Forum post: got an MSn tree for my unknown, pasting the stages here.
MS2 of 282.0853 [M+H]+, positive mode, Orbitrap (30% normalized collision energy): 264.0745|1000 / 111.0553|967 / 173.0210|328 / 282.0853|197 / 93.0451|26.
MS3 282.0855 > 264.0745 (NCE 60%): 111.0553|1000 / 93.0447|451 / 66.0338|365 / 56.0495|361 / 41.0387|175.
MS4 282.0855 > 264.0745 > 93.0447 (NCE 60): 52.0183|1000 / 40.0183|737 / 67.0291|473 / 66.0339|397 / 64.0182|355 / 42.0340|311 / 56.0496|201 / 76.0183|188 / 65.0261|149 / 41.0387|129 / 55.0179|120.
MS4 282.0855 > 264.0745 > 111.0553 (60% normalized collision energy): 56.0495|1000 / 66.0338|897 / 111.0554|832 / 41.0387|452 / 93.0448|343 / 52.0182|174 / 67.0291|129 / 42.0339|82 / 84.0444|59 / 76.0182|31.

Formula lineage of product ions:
C13H11F3N3O+ -(H2O)-> C13H9F3N3+ -(C8H4F3N)-> C5H5N2+
FORMULA: C13H10F3N3O
CLASS: Benzene and substituted derivatives / Trifluoromethylbenzenes
SMILES: Nc1ccc(NC(=O)c2ccc(C(F)(F)F)cc2)nc1
NAME: TFAP
